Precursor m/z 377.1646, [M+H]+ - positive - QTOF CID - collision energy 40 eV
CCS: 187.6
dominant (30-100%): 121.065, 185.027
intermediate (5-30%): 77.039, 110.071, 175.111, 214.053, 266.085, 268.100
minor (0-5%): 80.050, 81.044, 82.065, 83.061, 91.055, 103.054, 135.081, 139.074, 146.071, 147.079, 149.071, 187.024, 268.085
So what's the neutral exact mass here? 376.1569. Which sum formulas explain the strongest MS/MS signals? 266.085 C13H16NO3S+; 185.027 C8H9O3S+; 121.065 C8H9O+. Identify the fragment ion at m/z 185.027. C8H9O3S+. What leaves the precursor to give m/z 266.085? C5H9N3. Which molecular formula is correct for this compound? C18H24N4O3S. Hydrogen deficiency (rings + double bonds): 9. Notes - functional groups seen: secondary amine, sulfonamide, benzene ring, piperidine, pyrazole. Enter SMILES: CCOc1cccc(S(=O)(=O)N2CCC(n3ncc4c3CNC4)CC2)c1.
